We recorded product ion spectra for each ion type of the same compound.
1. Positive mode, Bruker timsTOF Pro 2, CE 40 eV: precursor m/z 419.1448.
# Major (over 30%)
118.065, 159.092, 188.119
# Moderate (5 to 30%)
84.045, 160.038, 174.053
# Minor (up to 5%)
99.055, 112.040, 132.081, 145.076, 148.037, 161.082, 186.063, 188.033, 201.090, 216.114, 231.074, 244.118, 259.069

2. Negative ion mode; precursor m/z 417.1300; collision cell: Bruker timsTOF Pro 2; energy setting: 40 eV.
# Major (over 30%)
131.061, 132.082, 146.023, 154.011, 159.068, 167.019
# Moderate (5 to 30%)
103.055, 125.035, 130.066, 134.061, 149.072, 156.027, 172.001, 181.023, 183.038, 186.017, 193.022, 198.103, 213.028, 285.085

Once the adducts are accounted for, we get 418.1375 from 419.1448 as [M+H]+, 418.1373 from 417.1300 as [M-H]-.
formula	C19H17F3N6O2
fragments	from the [M-H]- precursor, 193.022 C9H3F2N2O-; 186.017 C8H3F3NO-; 159.068 C8H7N4-; 154.011 C7H2F2NO-; 146.023 C6H3F3N-
smiles	c1cc(-c2nnn(C(C)C(=O)NCC(=O)Nc3ccc(F)c(F)c3F)n2)ccc1C
